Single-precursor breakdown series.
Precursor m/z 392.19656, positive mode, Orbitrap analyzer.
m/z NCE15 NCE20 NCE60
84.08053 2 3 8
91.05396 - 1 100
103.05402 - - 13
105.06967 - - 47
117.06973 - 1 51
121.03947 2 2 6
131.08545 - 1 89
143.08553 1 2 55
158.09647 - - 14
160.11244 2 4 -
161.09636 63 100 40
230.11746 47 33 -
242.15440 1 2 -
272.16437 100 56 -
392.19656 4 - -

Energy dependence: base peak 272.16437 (C17H22NO2+) at low CE -> 91.05396 (C7H7+) at high CE.
What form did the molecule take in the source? [M+H]+
Product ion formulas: 272.16437 C17H22NO2+, 230.11746 C14H16NO2+, 161.09636 C11H13O+, 158.09647 C11H12N+, 143.08553 C11H11+, 131.08545 C10H11+, 117.06973 C9H9+, 105.06967 C8H9+
Determine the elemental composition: C23H25N3O3
Annotation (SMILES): N#Cc1cccnc1OC1CCN(C(=O)C2(c3ccccc3)CCOCC2)CC1
